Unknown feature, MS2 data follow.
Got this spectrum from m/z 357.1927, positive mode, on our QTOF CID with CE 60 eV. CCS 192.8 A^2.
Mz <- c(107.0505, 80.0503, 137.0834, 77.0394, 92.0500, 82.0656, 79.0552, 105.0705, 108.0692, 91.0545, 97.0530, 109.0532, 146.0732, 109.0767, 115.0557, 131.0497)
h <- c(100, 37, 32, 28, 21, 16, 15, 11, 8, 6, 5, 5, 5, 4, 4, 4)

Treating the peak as [M+H]+ leaves a neutral of 357.1927 - 1.0073 = 356.1854 Da.
52 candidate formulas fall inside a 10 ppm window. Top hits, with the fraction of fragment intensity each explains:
C12H24N10OS -0.3 ppm, 100%
C16H25FN4O4 -1.6 ppm, 100%
C19H24N4O3 +1.6 ppm, 100%
Coverage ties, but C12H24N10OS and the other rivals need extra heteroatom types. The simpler C19H24N4O3 is right (+1.6 ppm; RDBE 10).
Interpretation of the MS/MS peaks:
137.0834 C6H9N4+, loss of C13H16O3
108.0692 C6H8N2+, loss of C13H17N2O3
107.0505 C7H7O+, loss of C12H18N4O2
105.0705 C8H9+, loss of C11H16N4O3
92.0500 C6H6N+, loss of C13H19N3O3
82.0656 C5H8N+, loss of C14H17N3O3
80.0503 C5H6N+, loss of C14H19N3O3
79.0552 C6H7+, loss of C13H18N4O3
77.0394 C6H5+, loss of C13H20N4O3; phenyl
Likely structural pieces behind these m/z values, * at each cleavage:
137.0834 *C1CN(*)CC1c1c[nH]nn1
79.0552 *c1cccc(*)c1
77.0394 *c1cccc(*)c1
Assigned: 2-[3-(but-2-en-1-yloxy)phenyl]-1-[(3S,4S)-3-methoxy-4-(1H-1,2,3-triazol-4-yl)pyrrolidin-1-yl]ethan-1-one / C19H24N4O3 / CC=CCOc1cccc(CC(=O)N2CC(OC)C(c3c[nH]nn3)C2)c1
